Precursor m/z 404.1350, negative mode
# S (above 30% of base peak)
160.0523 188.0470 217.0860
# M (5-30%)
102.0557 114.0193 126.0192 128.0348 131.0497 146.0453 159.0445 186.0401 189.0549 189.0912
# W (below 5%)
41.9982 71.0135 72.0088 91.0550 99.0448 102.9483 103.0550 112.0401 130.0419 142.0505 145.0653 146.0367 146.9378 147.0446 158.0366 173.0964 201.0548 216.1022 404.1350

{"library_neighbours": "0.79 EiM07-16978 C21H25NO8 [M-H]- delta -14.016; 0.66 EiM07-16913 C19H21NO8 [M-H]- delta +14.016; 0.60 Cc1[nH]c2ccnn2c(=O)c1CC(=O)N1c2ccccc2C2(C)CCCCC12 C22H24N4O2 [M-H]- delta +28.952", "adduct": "[M-H]-", "neutral_mass": "405.1424", "formula": "C20H23NO8", "precursor_ion": "C20H22NO8-", "fragments": "217.0860 C13H13O3-; 189.0549 C11H9O3-; 188.0470 C11H8O3-; 160.0523 C10H8O2-; 102.0557 C4H8NO2-", "rdbe": "10", "groups": "carboxylic acid; amide; benzene ring", "smiles": "CCCc1cc(=O)oc2c(C)c(OCC(=O)NC(CCC(=O)O)C(=O)O)ccc12", "name": "EiM07-16914", "instrument": "Orbitrap ID-X, MSn scans merged into one pseudo-MS2", "collision_energy": "NCE 20/30/40/60 merged"}
